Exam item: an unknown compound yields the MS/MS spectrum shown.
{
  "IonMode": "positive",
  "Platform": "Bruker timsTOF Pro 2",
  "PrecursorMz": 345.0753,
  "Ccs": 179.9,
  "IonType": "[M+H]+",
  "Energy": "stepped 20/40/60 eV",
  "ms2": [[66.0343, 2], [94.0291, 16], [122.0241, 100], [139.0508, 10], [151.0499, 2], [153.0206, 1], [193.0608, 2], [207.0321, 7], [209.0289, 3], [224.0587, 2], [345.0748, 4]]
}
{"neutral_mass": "344.0676", "precursor_ion": "C16H14ClN4O3+", "fragments": "139.0508 C6H7N2O2+, 122.0241 C6H4NO2+, 94.0291 C5H4NO+", "formula": "C16H13ClN4O3", "rdbe": "12", "groups": "amide, phenol, benzene ring, pyridine, aryl chloride", "smiles": "O=C(NCCc1nc(-c2cccc(Cl)c2)no1)c1ccc(O)nc1"}
